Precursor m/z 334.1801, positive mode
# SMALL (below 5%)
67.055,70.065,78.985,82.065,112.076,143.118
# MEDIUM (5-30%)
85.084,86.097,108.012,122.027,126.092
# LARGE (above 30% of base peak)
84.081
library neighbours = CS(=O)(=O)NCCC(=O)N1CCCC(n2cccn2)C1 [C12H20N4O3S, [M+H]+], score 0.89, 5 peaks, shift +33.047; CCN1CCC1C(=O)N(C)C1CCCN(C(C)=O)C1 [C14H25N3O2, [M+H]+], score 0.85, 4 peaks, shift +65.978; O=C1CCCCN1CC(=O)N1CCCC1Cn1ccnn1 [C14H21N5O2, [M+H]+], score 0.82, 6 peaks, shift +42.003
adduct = [M+H]+
candidate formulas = C14H27N3O4S (+1.8 ppm), C19H24FNO3 (-3.6 ppm), C16H28ClNO4 (+6.4 ppm), C9H25F2N7O2S (-9.1 ppm), C12H26F3N3O2S (+9.1 ppm); 32 CHNOPSFCl formulas within 10 ppm
formula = C14H27N3O4S
smiles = CC(=O)NC1CCCN(C(=O)C(CC(C)C)NS(C)(=O)=O)C1
instrument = Bruker timsTOF Pro 2
collision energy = 60 eV
ccs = 172.4
